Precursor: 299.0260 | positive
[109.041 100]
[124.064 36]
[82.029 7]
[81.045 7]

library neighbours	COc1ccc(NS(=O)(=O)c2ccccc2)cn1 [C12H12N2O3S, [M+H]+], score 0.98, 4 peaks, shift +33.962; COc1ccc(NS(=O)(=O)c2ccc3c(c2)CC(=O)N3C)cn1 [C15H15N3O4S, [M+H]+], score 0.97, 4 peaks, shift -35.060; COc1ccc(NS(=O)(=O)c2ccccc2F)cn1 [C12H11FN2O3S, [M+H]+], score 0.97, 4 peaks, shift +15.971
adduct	[M+H]+
formula	C12H11ClN2O3S
smiles	COc1ccc(NS(=O)(=O)c2ccc(Cl)cc2)cn1
name	4-chloro-N-(6-methoxypyridin-3-yl)benzene-1-sulfonamide
instrument	Bruker timsTOF Pro 2
collision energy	40 eV
ccs	166.4
